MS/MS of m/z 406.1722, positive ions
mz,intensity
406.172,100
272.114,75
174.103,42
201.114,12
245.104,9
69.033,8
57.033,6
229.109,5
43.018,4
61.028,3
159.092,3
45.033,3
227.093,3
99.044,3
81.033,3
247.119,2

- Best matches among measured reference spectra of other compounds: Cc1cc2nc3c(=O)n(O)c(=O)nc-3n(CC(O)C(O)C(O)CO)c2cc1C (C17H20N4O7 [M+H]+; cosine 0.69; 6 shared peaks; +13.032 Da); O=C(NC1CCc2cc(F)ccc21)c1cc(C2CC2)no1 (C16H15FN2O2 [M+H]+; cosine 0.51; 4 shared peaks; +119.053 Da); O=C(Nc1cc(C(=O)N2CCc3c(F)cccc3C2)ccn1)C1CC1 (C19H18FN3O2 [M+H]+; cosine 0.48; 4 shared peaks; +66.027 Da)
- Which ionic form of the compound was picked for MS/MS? [M+H]+
- Provide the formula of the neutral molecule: C18H23N5O6
- Precursor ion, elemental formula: C18H24N5O6+
- Substance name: Roseoflavin
- Annotation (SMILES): n1(CC(O)C(O)C(O)CO)c2nc(=O)[nH]c(=O)c-2nc2cc(C)c(N(C)C)cc21
- Which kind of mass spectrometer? Orbitrap ID-X
- Energy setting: stepped or merged NCE 20/45/60
